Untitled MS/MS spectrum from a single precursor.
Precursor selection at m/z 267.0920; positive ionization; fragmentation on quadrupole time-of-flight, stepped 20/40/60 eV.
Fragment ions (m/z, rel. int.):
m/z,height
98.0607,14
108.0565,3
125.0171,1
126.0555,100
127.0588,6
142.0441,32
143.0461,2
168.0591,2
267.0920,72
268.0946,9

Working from [M+H]+: M = 267.0920 - 1.0073 = 266.0847 Da.
Mass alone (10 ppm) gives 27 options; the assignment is C11H14N4O2S, error +3.7 ppm, RDBE 7.
Annotated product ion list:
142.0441 C5H8N3S+, loss of C6H7NO2
126.0555 C6H8NO2+, loss of C5H7N3S
108.0565 C5H6N3+, loss of C6H9NO2S
98.0607 C5H8NO+, loss of C6H7N3OS
Likely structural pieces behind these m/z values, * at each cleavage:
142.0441 *Sc1nc(C)cc(N)n1
126.0555 *CCN1C(=O)CCC1=O
108.0565 *c1nc(C)cc(N)n1
So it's Cc1cc(N)nc(SCCN2C(=O)CCC2=O)n1, which fits C11H14N4O2S.
Some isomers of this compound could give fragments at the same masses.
